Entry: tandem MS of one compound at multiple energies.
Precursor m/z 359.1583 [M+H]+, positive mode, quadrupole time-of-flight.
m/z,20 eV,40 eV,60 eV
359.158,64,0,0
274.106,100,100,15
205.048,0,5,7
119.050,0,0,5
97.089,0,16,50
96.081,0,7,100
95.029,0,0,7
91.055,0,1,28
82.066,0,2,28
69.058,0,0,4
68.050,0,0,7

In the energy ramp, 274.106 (C13H15F3NO2+) starts as the base peak and 96.081 (C6H10N+) ends as it.
Chemical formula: C17H21F3N2O3
Candidate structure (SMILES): C1(NC(=O)C2CCCN2CCOc2ccc(OC(F)(F)F)cc2)CC1
Compound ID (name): N-cyclopropyl-1-{2-[4-(trifluoromethoxy)phenoxy]ethyl}pyrrolidine-2-carboxamide
